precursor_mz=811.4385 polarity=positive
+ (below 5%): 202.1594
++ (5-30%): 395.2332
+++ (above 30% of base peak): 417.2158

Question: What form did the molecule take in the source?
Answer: [2M+Na]+
Question: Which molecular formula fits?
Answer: C24H30N2O3
Question: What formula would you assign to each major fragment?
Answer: 417.2158 C24H30N2NaO3+
Question: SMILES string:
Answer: Cc1ccccc1C1CC(N(C(=O)CN2C(=O)C3CCCCC3C2=O)C2CC2)C1
Question: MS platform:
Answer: Bruker timsTOF Pro 2
Question: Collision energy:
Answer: 40 eV
Question: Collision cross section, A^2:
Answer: 278.4
